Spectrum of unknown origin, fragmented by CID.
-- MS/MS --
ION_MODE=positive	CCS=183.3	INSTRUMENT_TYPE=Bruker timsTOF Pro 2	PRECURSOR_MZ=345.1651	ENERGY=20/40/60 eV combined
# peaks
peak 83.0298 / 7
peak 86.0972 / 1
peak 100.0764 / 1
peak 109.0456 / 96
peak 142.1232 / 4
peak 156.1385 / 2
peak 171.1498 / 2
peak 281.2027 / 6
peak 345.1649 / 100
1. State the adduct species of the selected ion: [M+H]+
2. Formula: C16H25FN2O3S
3. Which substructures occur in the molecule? tertiary amine, sulfonamide, benzene ring, morpholine, aryl fluoride
4. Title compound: 1-(4-fluorophenyl)-N-{[4-(2-methylpropyl)morpholin-2-yl]methyl}methanesulfonamide
5. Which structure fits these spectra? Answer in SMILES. CC(C)CN1CCOC(CNS(=O)(=O)Cc2ccc(F)cc2)C1
